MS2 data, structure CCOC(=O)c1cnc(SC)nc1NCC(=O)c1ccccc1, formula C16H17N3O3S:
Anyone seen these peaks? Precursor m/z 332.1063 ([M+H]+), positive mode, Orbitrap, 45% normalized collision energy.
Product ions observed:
- major (>30%): 91.0541 [C7H7+] 105.0333 [C7H5O+] 168.0226 [C6H6N3OS+] 242.0745 [C13H12N3S+] 286.0647 [C14H12N3O2S+] 304.0750 [C14H14N3O3S+]
- moderate (5-30%): 119.0491 [C8H7O+] 169.0067 [C6H5N2O2S+] 200.0403 215.0640 258.0695 [C13H12N3OS+] 260.0850 [C13H14N3OS+]
